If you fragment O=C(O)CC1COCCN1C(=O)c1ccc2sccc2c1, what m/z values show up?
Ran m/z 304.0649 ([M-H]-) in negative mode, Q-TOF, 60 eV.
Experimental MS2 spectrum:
133.0117, 100.0 C8H5S-
158.0087, 23.7 C9H4NS-
159.0720, 9.1
172.0244, 23.3 C10H6NS-
